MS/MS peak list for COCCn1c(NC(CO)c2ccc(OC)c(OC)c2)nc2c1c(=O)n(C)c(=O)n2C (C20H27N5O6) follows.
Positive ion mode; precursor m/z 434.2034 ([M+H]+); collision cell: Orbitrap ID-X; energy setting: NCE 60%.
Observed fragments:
+++, 30-100% | 121.065
++, 5-30% | 149.060,138.068,91.054,196.083,139.075,137.060,83.049
+, 0-5% | 151.075,59.049,139.062,95.049,166.063,181.086,254.126,150.068,153.091
